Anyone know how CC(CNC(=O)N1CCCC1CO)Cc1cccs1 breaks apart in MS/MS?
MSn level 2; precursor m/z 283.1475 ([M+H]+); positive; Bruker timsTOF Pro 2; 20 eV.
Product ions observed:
# big peaks (over 30%)
102.092; 283.148
# mid-size peaks (5 to 30%)
84.081; 128.071; 156.085
# small peaks (up to 5%)
139.058
